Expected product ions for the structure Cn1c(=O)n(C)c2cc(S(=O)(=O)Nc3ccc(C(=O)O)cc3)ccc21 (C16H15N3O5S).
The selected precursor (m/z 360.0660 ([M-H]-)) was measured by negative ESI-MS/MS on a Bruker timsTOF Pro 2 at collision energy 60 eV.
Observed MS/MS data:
30-100% at m/z 92.050 [C6H6N-].
5-30% at m/z 222.067, 91.042, 237.091, 236.083, 146.049 [C8H6N2O-], 147.021, 194.073.
